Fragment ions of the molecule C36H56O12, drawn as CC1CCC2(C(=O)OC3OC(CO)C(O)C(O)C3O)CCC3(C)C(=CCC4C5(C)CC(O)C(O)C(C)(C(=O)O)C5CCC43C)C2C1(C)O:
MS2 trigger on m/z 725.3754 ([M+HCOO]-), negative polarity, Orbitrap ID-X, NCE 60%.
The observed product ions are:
30-100%	59.0134 71.0134 71.0498 89.0240 437.3045 455.3152
5-30%	101.0240 377.2833
